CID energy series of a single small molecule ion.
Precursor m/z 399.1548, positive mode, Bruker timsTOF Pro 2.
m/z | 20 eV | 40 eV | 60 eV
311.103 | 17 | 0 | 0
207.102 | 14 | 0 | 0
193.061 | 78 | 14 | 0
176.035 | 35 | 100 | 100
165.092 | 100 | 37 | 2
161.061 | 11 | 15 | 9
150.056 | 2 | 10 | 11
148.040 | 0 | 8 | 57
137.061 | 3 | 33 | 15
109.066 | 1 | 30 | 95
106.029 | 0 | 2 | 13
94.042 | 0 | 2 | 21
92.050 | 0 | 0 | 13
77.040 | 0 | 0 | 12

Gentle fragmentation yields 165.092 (C10H13O2+) as the main ion, while stronger fragmentation makes 176.035 (C9H6NO3+) the main ion.
So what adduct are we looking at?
[M+H]+
Key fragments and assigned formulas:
311.103 C17H15N2O4+, 207.102 C12H15O3+, 193.061 C9H9N2O3+, 176.035 C9H6NO3+, 165.092 C10H13O2+, 161.061 C10H9O2+, 150.056 C8H8NO2+, 148.040 C8H6NO2+
Formula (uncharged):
C21H22N2O6
SMILES:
CCOC(=O)CC(NC(=O)c1ccc2c(c1)OCC(=O)N2)c1cccc(OC)c1
Any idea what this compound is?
ethyl 3-(3-methoxyphenyl)-3-[(3-oxo-3,4-dihydro-2H-1,4-benzoxazin-7-yl)formamido]propanoate
